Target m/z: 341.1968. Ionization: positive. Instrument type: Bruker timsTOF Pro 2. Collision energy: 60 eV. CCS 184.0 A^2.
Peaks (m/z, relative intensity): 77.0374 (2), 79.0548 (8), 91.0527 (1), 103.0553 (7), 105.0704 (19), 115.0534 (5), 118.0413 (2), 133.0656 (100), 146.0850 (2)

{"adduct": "[M+H]+", "precursor_ion": "C19H25N4O2+", "formula": "C19H24N4O2", "smiles": "COC1CC(c2nc(C3CC3)n[nH]2)N(Cc2ccc3c(c2)CCO3)C1"}
